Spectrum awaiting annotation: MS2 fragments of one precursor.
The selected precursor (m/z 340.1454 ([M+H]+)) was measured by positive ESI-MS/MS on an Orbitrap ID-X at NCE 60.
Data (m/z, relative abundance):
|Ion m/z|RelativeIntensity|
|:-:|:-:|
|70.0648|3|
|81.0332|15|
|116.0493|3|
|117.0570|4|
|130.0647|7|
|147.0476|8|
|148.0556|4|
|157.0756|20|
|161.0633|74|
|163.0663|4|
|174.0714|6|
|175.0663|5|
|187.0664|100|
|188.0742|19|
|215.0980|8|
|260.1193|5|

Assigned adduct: [M+H]+. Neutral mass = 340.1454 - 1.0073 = 339.1381 Da.
Q: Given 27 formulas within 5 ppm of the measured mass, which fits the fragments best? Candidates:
C19H18FN3O2 -0.5 ppm, 100%
C14H19ClFN7 +2.0 ppm, 95%
C12H18FN9S -2.6 ppm, 90%
C16H19F2N3O3 -3.9 ppm, 100%
C12H15F2N9O +4.0 ppm, 97%
Fragment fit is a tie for C19H18FN3O2 and C16H19F2N3O3. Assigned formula C19H18FN3O2 (-0.5 ppm, RDBE 12).
Fragments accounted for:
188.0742 C11H9FN2+, loss of C8H10NO2
187.0664 C11H8FN2+, loss of C8H11NO2
157.0756 C10H9N2+, loss of C9H10FNO2
147.0476 C9H6FN+, loss of C10H13N2O2
81.0332 C5H5O+, loss of C14H14FN3O
Portions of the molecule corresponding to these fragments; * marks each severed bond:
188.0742 *CCN(*)c1ccnc2c(F)cccc12
187.0664 *CCN(*)c1ccnc2c(F)cccc12
147.0476 *c1ccnc2c(F)cccc12
81.0332 *Cc1ccco1
Result: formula C19H18FN3O2, SMILES O=C(NCc1ccco1)C1CCCN1c1ccnc2c(F)cccc12
